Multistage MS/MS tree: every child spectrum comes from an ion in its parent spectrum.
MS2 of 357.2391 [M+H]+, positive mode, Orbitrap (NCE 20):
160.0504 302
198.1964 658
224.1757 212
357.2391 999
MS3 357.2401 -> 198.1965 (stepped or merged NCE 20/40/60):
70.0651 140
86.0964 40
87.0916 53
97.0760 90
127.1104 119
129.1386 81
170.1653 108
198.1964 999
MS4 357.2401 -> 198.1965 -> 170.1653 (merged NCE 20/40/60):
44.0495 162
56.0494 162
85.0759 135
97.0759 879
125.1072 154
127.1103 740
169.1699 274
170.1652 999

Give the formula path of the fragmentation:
C19H29N6O+ -(C8H5N3O)-> C11H24N3+ -(C2H4)-> C9H20N3+
formula	C19H28N6O
smiles	CC(C)N1CCN(C2CCN(C(=O)Nc3cnn4ccccc34)C2)CC1
